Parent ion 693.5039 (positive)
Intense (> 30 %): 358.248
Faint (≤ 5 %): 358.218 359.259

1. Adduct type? [2M+Na]+
2. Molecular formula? C19H33N3O2
3. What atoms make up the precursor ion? C38H66N6NaO4+
4. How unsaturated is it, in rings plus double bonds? 5
5. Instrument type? Bruker timsTOF Pro 2
6. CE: 40 eV
7. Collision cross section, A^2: 278.9
